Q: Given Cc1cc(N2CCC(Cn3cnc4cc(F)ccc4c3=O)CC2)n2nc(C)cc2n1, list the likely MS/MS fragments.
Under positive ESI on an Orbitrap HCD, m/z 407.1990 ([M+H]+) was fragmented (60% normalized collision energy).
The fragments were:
243.1604 (100, C14H19N4+), 175.0978 (81, C9H11N4+), 81.0697 (59, C6H9+), 96.0806 (57, C6H10N+), 79.0540 (31, C6H7+), 165.0458 (30, C8H6FN2O+), 148.0868 (25, C8H10N3+), 216.1497 (25, C13H18N3+), 177.0459 (20, C9H6FN2O+), 107.0602 (19), 202.1338 (18, C12H16N3+), 228.1370 (16)
